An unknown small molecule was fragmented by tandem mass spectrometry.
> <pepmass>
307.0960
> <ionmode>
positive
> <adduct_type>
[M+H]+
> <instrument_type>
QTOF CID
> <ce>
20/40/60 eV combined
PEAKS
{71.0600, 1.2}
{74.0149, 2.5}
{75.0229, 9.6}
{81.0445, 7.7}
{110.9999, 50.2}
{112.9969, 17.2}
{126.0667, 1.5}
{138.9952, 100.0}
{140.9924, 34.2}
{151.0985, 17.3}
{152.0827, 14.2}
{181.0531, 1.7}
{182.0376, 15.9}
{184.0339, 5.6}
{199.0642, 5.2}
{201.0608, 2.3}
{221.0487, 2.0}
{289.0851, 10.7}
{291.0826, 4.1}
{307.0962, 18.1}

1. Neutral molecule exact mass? 306.0884
2. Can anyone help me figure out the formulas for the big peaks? 151.0985 C7H11N4+, 138.9952 C7H4ClO+, 110.9999 C6H4Cl+
3. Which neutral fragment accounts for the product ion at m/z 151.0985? C7H5ClO2
4. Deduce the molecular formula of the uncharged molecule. C14H15ClN4O2
5. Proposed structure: O=C(Cn1cccn1)NCCNC(=O)c1ccccc1Cl
